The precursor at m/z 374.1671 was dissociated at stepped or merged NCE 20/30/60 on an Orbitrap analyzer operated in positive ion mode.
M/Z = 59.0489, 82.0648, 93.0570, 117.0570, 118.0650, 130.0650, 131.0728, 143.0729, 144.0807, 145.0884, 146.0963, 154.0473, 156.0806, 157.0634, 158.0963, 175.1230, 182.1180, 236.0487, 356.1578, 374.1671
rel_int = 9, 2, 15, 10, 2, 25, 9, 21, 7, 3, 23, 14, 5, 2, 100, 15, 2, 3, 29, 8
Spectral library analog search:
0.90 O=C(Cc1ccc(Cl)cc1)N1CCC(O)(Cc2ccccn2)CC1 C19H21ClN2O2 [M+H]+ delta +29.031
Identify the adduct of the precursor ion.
[M+H]+
Candidate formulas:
C25H24ClN (+0.3 ppm), C11H24FN5O8 (-2.9 ppm), C17H22F3N3O3 (-4.0 ppm), C12H28N3O8P (-4.2 ppm), C13H28ClN3O7 (-4.7 ppm); 39 CHNOPSFCl formulas within 5 ppm
Based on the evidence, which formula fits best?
C17H22F3N3O3
Which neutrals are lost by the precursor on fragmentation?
H2O (water) to 356.1578
Double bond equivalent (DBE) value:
7
Which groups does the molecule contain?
amide, alcohol, pyridine, piperidine, trifluoromethyl
Which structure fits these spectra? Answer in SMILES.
CC(C)(NC(=O)C(F)(F)F)C(=O)N1CCC(O)(Cc2ccccn2)CC1
